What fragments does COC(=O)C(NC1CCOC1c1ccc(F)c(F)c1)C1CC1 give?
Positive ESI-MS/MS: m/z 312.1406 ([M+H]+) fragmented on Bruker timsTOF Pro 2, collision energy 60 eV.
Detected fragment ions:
over 30%:
127.0359 [C7H5F2+]
5 to 30%:
101.0202 113.0199 [C6H3F2+] 133.0453 [C9H6F+] 153.0445
up to 5%:
70.9948 71.0491 [C4H7O+] 107.0293 [C7H4F+] 141.0153 [C7H3F2O+] 145.0450 [C10H6F+] 151.0360 [C9H5F2+] 164.0433 [C10H6F2+]
